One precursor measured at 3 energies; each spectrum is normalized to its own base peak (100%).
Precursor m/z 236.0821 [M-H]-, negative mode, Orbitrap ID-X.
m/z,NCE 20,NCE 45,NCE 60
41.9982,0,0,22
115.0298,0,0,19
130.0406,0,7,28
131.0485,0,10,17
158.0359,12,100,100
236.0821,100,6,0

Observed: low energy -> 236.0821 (C14H10N3O-) base peak; high energy -> 158.0359 (C8H4N3O-) base peak.
Q: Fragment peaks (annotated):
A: 158.0359 C8H4N3O-; 131.0485 C7H5N3-; 130.0406 C7H4N3-; 115.0298 C7H3N2-; 41.9982 CNO-
Q: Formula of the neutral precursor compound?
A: C14H11N3O
Q: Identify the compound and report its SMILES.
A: O=C(Nc1cc2cc[nH]c2cn1)c1ccccc1
Q: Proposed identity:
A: OAC1
